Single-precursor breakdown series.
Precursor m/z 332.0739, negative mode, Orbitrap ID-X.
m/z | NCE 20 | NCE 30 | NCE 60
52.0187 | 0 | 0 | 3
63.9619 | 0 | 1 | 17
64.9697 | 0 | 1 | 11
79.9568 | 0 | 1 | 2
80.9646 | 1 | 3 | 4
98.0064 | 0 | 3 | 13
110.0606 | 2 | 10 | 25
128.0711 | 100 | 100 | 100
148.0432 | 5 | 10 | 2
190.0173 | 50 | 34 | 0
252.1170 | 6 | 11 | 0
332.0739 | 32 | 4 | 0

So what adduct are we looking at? [M-H]-
Annotate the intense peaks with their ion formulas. 190.0173 C6H8NO4S-; 148.0432 C5H10NO2S-; 128.0711 C6H10NO2-; 110.0606 C6H8NO-; 98.0064 C4H4NS-; 64.9697 HO2S-; 63.9619 O2S-
Formula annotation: C12H19N3O4S2
What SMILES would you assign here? Cc1csc(C(C)NS(=O)(=O)N2CCCC(C(=O)O)C2)n1
